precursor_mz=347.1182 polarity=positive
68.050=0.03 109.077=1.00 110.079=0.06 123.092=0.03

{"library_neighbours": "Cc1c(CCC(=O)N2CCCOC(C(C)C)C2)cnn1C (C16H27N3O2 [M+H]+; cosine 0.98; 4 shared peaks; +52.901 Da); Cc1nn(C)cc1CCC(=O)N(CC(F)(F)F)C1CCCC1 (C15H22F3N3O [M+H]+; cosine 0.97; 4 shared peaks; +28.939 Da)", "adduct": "[M+H]+", "formula": "C16H18N4O3S", "fragments": "109.077 C6H9N2+", "rdbe": "10", "smiles": "Cc1n[nH]c(C)c1CCc1nc(-c2ccc(S(C)(=O)=O)cc2)no1", "instrument": "Bruker timsTOF Pro 2", "collision_energy": "40 eV", "ccs": "192.1"}
